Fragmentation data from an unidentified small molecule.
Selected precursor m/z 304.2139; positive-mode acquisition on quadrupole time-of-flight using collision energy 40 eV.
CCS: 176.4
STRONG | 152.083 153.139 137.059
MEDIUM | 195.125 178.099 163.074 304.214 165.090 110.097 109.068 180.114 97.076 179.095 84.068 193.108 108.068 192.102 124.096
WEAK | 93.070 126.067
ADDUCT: [M+H]+
FORMULA: C16H25N5O
RDBE: 7
SMILES: COc1cncc(N2CCN(CC(C)(C)CCC#N)CC2)n1
